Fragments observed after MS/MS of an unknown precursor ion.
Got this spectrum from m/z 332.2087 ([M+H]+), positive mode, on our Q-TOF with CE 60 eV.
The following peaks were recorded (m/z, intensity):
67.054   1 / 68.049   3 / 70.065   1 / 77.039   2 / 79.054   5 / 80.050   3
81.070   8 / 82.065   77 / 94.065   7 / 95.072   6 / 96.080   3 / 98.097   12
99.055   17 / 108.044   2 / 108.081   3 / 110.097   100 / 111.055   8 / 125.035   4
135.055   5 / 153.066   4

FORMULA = C17H25N5O2
SMILES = Cc1cnn(CC2CCCCN2CCC(=O)Nc2cc(C)on2)c1
NAME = N-(5-methyl-1,2-oxazol-3-yl)-3-{2-[(4-methyl-1H-pyrazol-1-yl)methyl]piperidin-1-yl}propanamide
